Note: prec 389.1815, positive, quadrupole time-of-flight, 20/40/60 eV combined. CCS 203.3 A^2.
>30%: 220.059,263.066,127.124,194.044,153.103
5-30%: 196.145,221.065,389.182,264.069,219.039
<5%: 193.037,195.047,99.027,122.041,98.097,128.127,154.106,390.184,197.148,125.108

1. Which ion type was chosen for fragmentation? [M+H]+
2. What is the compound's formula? C20H25FN4OS
3. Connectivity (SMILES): c1cc(F)ccc1-c1nc(C)c(C(C)NC(=O)N2CCN(C3CC3)CC2)s1
